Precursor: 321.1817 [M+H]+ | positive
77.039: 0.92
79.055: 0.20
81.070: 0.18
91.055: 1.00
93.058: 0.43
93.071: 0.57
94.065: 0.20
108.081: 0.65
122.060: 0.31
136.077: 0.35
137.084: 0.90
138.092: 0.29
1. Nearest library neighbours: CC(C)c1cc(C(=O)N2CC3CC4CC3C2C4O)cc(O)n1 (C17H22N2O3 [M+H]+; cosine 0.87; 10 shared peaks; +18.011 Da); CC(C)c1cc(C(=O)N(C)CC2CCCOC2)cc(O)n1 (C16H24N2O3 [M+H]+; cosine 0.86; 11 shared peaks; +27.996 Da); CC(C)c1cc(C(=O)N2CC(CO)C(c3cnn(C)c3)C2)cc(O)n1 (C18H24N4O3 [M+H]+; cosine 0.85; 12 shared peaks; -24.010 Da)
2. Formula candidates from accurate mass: C10H24N8O2S (+0.4 ppm), C17H24N2O4 (+2.5 ppm), C10H21FN8O3 (+7.4 ppm); 26 CHNOPSFCl formulas within 10 ppm
3. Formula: C17H24N2O4
4. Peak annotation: 137.084 C8H11NO+; 91.055 C7H7+; 77.039 C6H5+
5. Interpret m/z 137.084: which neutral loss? C9H14NO3
6. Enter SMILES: C1CCC(CCC(=O)O)N(C(=O)c2cc(O)nc(C(C)C)c2)C1
7. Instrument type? Bruker timsTOF Pro 2
8. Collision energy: 60 eV
9. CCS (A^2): 176.4
